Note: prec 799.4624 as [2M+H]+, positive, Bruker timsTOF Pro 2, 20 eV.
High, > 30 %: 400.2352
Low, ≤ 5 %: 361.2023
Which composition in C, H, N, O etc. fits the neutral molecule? C21H29N5O3. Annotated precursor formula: C42H59N10O6+. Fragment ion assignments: 400.2352 C21H30N5O3+. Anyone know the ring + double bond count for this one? 10.
